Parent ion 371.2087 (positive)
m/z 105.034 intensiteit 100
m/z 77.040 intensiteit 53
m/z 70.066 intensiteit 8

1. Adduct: [M+H]+
2. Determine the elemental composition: C20H26N4O3
3. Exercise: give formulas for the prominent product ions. 105.034 C7H5O+; 77.040 C6H5+; 70.066 C4H8N+
4. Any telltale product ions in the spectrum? 105.034 = benzoyl, 77.040 = phenyl, 70.066 = pyrrolinium (proline/pyrrolidine immonium)
5. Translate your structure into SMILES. CC(C)C(=O)N1CCCC1c1nc(C(C)(C)NC(=O)c2ccccc2)no1
6. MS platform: Bruker timsTOF Pro 2
7. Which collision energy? 60 eV
8. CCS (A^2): 189.0
